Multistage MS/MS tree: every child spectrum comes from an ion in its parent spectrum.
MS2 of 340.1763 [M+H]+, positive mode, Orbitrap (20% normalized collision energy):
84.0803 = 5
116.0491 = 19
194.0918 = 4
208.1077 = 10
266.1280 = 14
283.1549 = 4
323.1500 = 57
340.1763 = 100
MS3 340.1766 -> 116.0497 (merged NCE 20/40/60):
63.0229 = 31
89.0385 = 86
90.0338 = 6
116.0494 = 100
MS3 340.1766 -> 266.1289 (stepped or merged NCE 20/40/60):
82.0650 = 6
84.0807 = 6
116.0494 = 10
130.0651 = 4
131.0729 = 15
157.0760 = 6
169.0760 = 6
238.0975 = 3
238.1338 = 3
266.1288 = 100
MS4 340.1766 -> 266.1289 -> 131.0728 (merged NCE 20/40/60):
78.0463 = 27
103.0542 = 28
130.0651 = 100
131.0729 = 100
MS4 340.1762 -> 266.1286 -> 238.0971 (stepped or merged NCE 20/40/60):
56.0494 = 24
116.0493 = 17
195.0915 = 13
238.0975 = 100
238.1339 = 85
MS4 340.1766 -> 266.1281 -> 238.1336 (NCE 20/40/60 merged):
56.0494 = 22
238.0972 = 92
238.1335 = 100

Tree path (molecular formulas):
C18H22N5O2+ -(C10H16N4O2)-> C8H6N+
C18H22N5O2+ -(C2H6N2O)-> C16H16N3O+ -(C2H4)-> C14H12N3O+
C18H22N5O2+ -(C2H6N2O)-> C16H16N3O+ -(CO)-> C15H16N3+
Formula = C18H21N5O2
Name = Alogliptin
Smiles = Cn1c(=O)cc(N2CCCC(N)C2)n(Cc2ccccc2C#N)c1=O
